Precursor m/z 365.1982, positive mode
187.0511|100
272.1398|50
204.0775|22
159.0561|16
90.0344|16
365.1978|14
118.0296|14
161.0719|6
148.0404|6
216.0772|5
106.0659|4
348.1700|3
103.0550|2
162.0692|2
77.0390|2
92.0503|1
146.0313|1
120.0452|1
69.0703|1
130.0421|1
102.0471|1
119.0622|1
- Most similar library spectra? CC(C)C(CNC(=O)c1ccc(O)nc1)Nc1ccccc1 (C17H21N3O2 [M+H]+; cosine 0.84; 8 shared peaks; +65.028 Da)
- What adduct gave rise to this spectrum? [M+H]+
- Molecule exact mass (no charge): 364.1899
- Molecular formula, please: C21H24N4O2
- Proposed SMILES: c1(NC(CNC(=O)c2cccc(-c3nnc(C)o3)c2)C(C)C)ccccc1
- Which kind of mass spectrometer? Bruker timsTOF Pro 2
- Energy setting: stepped 20/40/60 eV
- Collision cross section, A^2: 199.0
